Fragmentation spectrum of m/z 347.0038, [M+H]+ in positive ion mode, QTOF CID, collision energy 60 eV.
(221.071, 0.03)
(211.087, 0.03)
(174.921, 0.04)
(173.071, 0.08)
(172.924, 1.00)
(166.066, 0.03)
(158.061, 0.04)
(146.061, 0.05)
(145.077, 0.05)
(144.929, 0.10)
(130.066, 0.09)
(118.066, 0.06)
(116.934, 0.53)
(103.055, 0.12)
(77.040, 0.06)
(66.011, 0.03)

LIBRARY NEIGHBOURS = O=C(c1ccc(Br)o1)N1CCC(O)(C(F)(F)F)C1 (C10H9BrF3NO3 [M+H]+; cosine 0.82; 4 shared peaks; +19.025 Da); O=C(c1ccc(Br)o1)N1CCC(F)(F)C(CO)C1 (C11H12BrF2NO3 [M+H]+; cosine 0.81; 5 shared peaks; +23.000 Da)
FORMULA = C15H11BrN2O3
RDBE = 11
SMILES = o1c(Br)ccc1C(=O)Nc1cc(-c2ncco2)ccc1C
